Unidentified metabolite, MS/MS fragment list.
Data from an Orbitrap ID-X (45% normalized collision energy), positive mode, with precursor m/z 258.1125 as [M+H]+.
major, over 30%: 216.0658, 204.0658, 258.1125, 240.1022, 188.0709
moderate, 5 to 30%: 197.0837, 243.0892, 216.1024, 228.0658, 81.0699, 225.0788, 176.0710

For [M+H]+ the neutral molecule weighs 258.1125 - 1.0073 = 257.1052.
We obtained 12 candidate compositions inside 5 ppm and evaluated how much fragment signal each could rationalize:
C15H15NO3 +0.1 ppm, 100%
C6H17FN5O3P -0.3 ppm, 100%
C7H17ClFN5O2 -1.0 ppm, 94%
Candidate C15H15NO3 preferred (+0.1 ppm, RDBE 9); candidates such as C6H17FN5O3P achieve the same coverage only with more heteroatom kinds.
Interpretation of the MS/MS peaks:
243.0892 C14H13NO3+, loss of a methyl radical (CH3)
240.1022 C15H14NO2+, loss of water (H2O)
228.0658 C13H10NO3+, loss of C2H6
225.0788 C14H11NO2+, loss of CH5O
216.1024 C13H14NO2+, loss of C2H2O
216.0658 C12H10NO3+, loss of C3H6
197.0837 C13H11NO+, loss of C2H5O2
188.0709 C11H10NO2+, loss of C4H6O
176.0710 C10H10NO2+, loss of C5H6O
This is Haplamine (C15H15NO3): COc1ccc2[nH]c(=O)c3c(c2c1)OC(C)(C)C=C3
Molecule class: Organoheterocyclic compounds > Quinolines and derivatives > Quinolones and derivatives
